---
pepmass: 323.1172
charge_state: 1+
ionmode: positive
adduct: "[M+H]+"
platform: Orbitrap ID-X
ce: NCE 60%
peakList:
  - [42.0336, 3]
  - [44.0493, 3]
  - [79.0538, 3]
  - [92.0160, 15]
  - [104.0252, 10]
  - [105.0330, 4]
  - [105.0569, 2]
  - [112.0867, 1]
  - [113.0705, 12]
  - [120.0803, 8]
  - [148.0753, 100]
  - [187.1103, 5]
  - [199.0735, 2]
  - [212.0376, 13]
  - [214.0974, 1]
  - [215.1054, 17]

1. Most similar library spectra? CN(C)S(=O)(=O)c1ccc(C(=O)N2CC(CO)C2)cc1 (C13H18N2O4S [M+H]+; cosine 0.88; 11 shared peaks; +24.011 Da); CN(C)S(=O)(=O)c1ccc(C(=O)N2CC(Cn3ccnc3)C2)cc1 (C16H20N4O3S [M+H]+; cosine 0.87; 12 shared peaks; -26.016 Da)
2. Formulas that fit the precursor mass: C14H18N4O3S (-0.1 ppm), C15H24Cl2O3 (-1.0 ppm), C14H15F5N2O (-1.6 ppm), C22H14N2O (-2.1 ppm), C9H21F3N4OS2 (-3.0 ppm); 28 CHNOPSFCl formulas within 5 ppm
3. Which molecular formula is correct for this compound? C14H18N4O3S
